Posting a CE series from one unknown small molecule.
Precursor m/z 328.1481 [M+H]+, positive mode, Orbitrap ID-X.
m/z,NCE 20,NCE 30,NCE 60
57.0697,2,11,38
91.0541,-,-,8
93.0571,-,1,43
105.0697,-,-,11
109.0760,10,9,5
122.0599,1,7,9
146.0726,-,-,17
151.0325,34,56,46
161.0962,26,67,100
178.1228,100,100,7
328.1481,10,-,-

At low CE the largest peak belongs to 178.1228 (C11H16NO+); by high CE, 161.0962 (C11H13O+) is largest.
Dominant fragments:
178.1228 C11H16NO+, 161.0962 C11H13O+, 151.0325 C7H7N2S+, 146.0726 C10H10O+, 93.0571 C6H7N+, 57.0697 C4H9+
What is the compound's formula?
C18H21N3OS
Title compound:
Tenovin-3
Resolved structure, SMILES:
CC(C)(C)c1ccc(C(=O)NC(=S)Nc2ccc(N)cc2)cc1
